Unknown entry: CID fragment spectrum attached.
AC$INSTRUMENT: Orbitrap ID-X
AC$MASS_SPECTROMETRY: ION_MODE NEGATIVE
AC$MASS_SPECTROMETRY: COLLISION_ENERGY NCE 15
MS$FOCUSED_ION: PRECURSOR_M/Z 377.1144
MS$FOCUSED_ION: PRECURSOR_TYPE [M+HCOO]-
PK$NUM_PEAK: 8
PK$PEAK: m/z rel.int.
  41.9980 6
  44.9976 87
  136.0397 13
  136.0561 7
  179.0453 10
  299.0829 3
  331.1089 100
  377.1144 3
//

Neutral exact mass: 332.1172. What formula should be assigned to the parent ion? C18H18FN2O6-. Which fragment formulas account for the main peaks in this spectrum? 331.1089 C17H16FN2O4-; 136.0397 C7H6NO2-; 44.9976 CHO2-. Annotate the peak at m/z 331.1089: C17H16FN2O4-. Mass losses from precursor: CH2O2 (formic acid from the adduct) to 331.1089. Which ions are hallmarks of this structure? 41.9980 = cyanate. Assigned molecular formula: C17H17FN2O4. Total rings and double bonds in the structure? 10. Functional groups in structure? methoxy; urea; benzene ring; aryl fluoride. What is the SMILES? COC(CNC(=O)Nc1ccc2c(c1)OCO2)c1cccc(F)c1.
